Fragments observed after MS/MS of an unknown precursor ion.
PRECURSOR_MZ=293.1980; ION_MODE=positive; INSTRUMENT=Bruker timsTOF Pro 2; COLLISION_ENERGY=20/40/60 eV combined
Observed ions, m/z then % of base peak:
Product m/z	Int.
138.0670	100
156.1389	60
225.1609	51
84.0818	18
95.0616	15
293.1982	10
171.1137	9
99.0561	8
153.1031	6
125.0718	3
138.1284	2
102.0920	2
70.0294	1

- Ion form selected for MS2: [M+H]+
- Neutral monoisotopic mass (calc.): 292.1899
- Which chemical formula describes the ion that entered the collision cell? C15H25N4O2+
- m/z 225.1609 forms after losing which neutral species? C3H4N2
- Is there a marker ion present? 84.0818 = tetrahydropyridinium (piperidine type)
- Formula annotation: C15H24N4O2
- Calculate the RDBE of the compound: 6
- Structure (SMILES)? O=C(NCCn1cccn1)N1CCC(OCC2CC2)CC1
